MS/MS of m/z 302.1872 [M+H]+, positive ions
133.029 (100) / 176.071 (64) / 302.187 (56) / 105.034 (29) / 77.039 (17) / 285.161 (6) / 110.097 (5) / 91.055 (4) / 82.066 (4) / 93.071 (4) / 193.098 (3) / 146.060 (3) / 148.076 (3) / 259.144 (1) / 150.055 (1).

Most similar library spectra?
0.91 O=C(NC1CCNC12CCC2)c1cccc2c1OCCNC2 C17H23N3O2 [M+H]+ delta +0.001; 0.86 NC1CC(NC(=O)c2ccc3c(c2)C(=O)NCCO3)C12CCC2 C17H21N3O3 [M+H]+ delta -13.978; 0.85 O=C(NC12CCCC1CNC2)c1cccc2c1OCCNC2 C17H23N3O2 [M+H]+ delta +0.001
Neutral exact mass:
301.1790
Candidate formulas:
C17H23N3O2 (+3.0 ppm), C12H24ClN7 (+5.8 ppm), C12H23F4N3O (+7.3 ppm); 16 CHNOPSFCl formulas within 10 ppm
From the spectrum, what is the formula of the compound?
C17H23N3O2
The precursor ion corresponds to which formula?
C17H24N3O2+
Annotate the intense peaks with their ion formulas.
285.161 C17H21N2O2+; 176.071 C10H10NO2+; 133.029 C8H5O2+; 105.034 C7H5O+; 77.039 C6H5+
Which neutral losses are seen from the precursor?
H3N (ammonia) to 285.161
Which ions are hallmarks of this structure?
105.034 = benzoyl, 91.055 = benzyl/tropylium, 77.039 = phenyl
Deduced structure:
NC1CC(NC(=O)c2cccc3c2OCCNC3)C12CCC2
Which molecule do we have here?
N-{3-aminospiro[3.3]heptan-1-yl}-2,3,4,5-tetrahydro-1,4-benzoxazepine-9-carboxamide
Which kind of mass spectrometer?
Bruker timsTOF Pro 2
Collision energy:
stepped 20/40/60 eV
CCS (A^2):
176.2
